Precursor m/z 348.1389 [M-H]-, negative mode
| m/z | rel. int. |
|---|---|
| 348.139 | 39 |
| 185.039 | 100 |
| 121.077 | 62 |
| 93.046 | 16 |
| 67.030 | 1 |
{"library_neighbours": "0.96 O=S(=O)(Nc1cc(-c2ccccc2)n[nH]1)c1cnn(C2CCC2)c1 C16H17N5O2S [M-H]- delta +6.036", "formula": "C17H23N3O3S", "smiles": "CC(C)(C)c1cccc(NS(=O)(=O)c2cnn(C3CCC3)c2)c1O", "instrument": "Bruker timsTOF Pro 2", "collision_energy": "20/40/60 eV combined", "ccs": "184.1"}
